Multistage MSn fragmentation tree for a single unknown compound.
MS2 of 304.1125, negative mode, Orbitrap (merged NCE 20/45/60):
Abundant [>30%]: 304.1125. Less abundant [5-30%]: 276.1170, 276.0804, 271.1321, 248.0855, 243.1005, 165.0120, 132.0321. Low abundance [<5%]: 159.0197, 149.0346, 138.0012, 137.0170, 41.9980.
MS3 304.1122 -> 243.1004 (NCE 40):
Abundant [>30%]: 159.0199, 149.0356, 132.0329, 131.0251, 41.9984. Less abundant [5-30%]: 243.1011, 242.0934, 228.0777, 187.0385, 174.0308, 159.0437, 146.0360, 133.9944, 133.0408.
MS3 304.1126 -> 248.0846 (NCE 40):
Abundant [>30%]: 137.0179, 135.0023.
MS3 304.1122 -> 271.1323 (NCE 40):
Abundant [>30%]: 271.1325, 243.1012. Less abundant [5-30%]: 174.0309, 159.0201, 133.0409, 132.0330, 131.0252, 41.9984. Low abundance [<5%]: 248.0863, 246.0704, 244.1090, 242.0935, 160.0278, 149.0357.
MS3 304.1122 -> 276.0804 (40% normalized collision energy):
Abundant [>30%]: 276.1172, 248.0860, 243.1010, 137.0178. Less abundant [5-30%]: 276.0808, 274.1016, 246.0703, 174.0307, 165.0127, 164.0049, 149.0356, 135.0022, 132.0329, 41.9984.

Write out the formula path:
C15H18N3O2S- -(C2H5S)-> C13H13N3O2-
C15H18N3O2S- -(HS)-> C15H17N3O2-
C15H18N3O2S- -(C2H4)-> C13H14N3O2S-
1. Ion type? [M-H]-
2. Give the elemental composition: C15H19N3O2S
3. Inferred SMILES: CCC1(CNC(=O)c2cnc3c(c2)NC(=O)CS3)CCC1
